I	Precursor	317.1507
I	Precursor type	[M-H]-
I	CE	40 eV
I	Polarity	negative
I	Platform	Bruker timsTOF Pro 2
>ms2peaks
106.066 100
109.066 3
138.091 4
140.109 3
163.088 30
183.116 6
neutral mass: 318.1580
formula: C17H22N2O4
precursor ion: C17H21N2O4-
smiles: Cc1ccc(NC(=O)CN2CCCCCCC2=O)cc1C(=O)O
